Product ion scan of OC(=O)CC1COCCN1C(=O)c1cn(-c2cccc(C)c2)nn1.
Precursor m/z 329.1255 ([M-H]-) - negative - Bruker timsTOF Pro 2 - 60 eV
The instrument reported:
65.9978/4 C3NO-, 71.0495/7 C4H7O-, 81.0334/9 C5H5O-, 83.0141/44 C4H3O2-, 96.0460/12 C5H6NO-, 99.0452/26 C5H7O2-, 106.0292/5 C6H4NO-, 106.0676/13, 114.0349/5, 115.0437/7, 129.0565/4 C6H9O3-, 130.0665/100, 131.0613/26, 140.0705/5, 144.0667/24 C6H10NO3-, 144.0697/9, 150.0561/6, 158.0609/12, 168.0667/17, 227.1187/6
